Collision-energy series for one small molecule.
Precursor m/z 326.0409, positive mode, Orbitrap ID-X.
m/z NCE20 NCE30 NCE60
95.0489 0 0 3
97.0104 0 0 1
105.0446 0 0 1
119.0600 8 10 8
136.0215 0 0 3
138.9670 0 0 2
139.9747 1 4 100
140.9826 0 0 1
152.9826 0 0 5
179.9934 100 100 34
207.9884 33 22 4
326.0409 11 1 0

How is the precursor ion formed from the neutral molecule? [M+H]+. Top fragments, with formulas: 179.9934 C8H6NS2+. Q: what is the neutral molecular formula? C16H11N3OS2. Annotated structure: c1ccc(-c2noc(Cc3nc(-c4cccs4)cs3)n2)cc1.
